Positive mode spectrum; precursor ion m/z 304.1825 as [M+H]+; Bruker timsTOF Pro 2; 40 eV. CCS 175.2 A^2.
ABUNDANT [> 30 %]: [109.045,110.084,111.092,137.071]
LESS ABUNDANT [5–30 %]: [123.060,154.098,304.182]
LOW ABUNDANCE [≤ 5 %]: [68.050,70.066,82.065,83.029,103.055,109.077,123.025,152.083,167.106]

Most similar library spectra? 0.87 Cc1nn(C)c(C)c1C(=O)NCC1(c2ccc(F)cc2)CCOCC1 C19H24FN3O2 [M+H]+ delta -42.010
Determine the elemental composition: C17H22FN3O
Give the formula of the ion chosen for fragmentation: C17H23FN3O+
Putative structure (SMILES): Cc1nn(C)c(C)c1C(=O)NCC(C)(C)c1ccccc1F
